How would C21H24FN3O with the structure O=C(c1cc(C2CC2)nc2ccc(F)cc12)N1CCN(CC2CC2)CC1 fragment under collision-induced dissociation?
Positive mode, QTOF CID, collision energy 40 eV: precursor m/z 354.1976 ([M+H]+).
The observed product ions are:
|m/e|I(rel)|assignment|
|---:|---:|---:|
|300.1511|7|C17H19FN3O+|
|257.1094|8|C15H14FN2O+|
|214.0666|79|C13H9FNO+|
|188.0878|33|C12H11FN+|
|186.0719|100|C12H9FN+|
|185.0641|20|C12H8FN+|
CCS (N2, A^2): 195.3
